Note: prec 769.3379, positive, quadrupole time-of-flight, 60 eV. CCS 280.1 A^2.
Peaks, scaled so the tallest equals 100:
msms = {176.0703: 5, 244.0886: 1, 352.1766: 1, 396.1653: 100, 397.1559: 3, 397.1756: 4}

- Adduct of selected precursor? [2M+Na]+
- MolecularFormula: C18H23N5O4
- Inferred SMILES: COc1ccc(NC(=O)NC2CCN(c3cc(C)nn3C)C2=O)cc1OC
